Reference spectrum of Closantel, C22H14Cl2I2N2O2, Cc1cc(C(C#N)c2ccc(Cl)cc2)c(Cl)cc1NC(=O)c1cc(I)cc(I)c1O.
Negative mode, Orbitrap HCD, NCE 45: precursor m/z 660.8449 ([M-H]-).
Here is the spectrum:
344.8264;135 [C6H3I2O-], 315.0087;80 [C16H9Cl2N2O-], 279.0322;61 [C16H8ClN2O-], 216.9149;27 [C6H2IO-], 126.9045;999 [I-]
